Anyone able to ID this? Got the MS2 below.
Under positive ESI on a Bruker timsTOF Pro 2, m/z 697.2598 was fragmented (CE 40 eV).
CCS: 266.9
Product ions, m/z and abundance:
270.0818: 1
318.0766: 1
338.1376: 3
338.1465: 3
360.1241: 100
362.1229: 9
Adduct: [2M+Na]+
Formula: C17H23NO4S
Smiles: Cc1ccc(S(=O)(=O)NCC2CC=CC2)cc1C(=O)OC(C)C
